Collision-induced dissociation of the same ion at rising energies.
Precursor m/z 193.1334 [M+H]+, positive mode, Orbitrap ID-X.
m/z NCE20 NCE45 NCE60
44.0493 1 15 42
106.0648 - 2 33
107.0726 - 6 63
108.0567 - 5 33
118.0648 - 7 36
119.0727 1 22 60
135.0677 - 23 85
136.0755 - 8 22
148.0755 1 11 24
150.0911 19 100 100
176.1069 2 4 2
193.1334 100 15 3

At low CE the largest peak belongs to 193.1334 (C11H17N2O+); by high CE, 150.0911 (C9H12NO+) is largest.
Which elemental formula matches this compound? C11H16N2O
Inferred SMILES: COc1cccc(N2CCNCC2)c1
Can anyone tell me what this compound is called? 1-(3-Methoxyphenyl)piperazine
